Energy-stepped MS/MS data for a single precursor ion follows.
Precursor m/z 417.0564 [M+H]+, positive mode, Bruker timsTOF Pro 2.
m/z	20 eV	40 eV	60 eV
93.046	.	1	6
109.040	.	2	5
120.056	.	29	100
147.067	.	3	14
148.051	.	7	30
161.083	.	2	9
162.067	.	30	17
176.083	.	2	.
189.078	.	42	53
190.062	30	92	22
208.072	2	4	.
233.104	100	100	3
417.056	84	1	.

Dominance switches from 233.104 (C11H13N4O2+) to 120.056 (C6H6N3+) across the collision energy range.
{"fragments": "233.104 C11H13N4O2+; 190.062 C9H8N3O2+; 189.078 C9H9N4O+; 162.067 C8H8N3O+; 148.051 C7H6N3O+; 147.067 C7H7N4+; 120.056 C6H6N3+", "formula": "C18H17BrN4O3", "smiles": "c1cc(Br)cc2c1OCCN(C(=O)c1nc(-c3cnn(C)c3)oc1C)C2"}
